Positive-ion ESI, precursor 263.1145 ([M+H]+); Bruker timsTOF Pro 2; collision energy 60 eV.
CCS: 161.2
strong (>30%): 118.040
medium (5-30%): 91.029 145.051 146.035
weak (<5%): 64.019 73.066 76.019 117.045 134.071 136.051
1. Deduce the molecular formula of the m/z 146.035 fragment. C7H4N3O+
2. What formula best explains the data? C12H14N4O3
3. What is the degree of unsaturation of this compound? 8
4. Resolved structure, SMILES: COC(=O)C(C)(C)NC(=O)c1ccnc2[nH]cnc12
